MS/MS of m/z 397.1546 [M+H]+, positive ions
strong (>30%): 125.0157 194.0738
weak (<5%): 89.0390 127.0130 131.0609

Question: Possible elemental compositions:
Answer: C10H21F5N8OS (-1.5 ppm), C20H21ClN6O (+2.0 ppm), C18H17FN8O2 (+3.7 ppm), C14H20N8O6 (-8.2 ppm); 136 CHNOPSFCl formulas within 10 ppm
Question: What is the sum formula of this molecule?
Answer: C20H21ClN6O
Question: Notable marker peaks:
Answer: 125.0157 = chlorobenzyl
Question: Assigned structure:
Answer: O=C(NCc1nnnn1-c1ccccc1)C1CCCN1Cc1ccc(Cl)cc1
Question: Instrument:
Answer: Bruker timsTOF Pro 2
Question: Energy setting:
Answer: 40 eV
Question: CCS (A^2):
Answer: 191.4
